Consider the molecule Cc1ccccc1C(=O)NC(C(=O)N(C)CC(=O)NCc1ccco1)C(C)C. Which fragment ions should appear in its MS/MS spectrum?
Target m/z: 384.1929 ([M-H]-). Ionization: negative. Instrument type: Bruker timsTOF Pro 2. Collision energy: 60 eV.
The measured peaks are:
67.018=0.26 <C4H3O->|79.018=0.08 <C5H3O->|87.057=1.00 <C3H7N2O->|91.055=0.10 <C7H7->|94.030=0.14 <C5H4NO->|96.046=0.43 <C5H6NO->|97.040=0.03 <C4H5N2O->|112.029=0.03 <C4H4N2O2->|134.061=0.08 <C8H8NO->|167.083=0.25 <C8H11N2O2->
170.098=0.07 <C12H12N->|178.039=0.02 <C8H6N2O3->
